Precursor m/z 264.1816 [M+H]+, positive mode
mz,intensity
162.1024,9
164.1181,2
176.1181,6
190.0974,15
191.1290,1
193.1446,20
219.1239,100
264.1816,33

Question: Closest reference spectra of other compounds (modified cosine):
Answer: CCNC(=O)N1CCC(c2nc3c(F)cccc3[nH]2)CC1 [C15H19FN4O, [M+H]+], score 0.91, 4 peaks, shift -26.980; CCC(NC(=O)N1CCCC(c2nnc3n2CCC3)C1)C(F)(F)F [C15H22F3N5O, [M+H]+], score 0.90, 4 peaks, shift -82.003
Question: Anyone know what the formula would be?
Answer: C13H21N5O
Question: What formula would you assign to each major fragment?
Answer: 219.1239 C11H15N4O+; 193.1446 C10H17N4+; 190.0974 C10H12N3O+; 176.1181 C10H14N3+; 162.1024 C9H12N3+
Question: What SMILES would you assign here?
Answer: CCNC(=O)N1CC(c2n[nH]c(C)n2)C(C2CC2)C1
Question: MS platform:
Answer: Orbitrap ID-X
Question: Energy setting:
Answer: 20% (normalized)
